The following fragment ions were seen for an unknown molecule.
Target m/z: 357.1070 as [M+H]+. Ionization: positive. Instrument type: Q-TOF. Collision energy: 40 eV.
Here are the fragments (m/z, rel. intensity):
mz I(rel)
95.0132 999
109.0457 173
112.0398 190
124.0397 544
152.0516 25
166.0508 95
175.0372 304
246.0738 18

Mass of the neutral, [M+H]+ basis: 357.1070 - 1.0073 = 356.0997 Da
Elemental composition C16H15F3N2O4 (+3.7 ppm, RDBE 9), picked from 109 formulas within 10 ppm.
Fragment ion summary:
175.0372 C8H6F3O+, loss of C8H10N2O3
124.0397 C6H6NO2+, loss of C10H10F3NO2
112.0398 C5H6NO2+, loss of C11H10F3NO2
95.0132 C5H3O2+, loss of C11H13F3N2O2
For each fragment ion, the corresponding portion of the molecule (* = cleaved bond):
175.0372 *Cc1ccccc1OC(F)(F)F
124.0397 *CNC(=O)c1ccco1
112.0398 *NC(=O)c1ccco1
95.0132 *C(=O)c1ccco1
These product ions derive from O=C(CCNC(=O)c1ccco1)NCc1ccccc1OC(F)(F)F, molecular formula C16H15F3N2O4.
